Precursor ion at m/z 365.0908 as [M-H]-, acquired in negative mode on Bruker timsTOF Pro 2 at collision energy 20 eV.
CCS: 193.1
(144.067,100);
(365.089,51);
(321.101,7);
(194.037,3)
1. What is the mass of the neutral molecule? 366.0982
2. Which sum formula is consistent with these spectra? C17H19ClN2O5
3. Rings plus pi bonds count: 9
4. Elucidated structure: O=C(C1CCN(c2ccc(Cl)cc2)C1=O)N1CCOC(CC(=O)O)C1
